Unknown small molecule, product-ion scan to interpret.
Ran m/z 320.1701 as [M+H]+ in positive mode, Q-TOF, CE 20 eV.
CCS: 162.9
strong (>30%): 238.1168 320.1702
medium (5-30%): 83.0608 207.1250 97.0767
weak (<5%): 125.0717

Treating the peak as [M+H]+ leaves a neutral of 320.1701 - 1.0073 = 319.1628 Da.
formula_candidates=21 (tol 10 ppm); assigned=C13H20F3N5O; error=+2.6 ppm; rdbe=5
Explaining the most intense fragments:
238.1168 C9H15F3N3O+, loss of C4H6N2
207.1250 C10H15N4O+, loss of C3H6F3N
97.0767 C5H9N2+, loss of C8H12F3N3O
83.0608 C4H7N2+, loss of C9H14F3N3O
Confirmed: CN(CC(F)(F)F)C(=O)N1CCN(C)C(c2nccn2C)C1 (C13H20F3N5O).
Any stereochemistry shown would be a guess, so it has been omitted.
